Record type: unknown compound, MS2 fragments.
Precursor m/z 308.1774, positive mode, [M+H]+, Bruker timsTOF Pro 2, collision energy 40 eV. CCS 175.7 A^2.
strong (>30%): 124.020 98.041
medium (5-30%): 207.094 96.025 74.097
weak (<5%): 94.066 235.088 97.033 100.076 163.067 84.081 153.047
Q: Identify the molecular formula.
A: C16H22FN3O2
Q: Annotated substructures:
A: amide, pyridine, piperidine, aryl fluoride
Q: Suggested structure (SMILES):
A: C1CC(C(=O)N(C)C(C)C)CN(C(=O)c2ccncc2F)C1
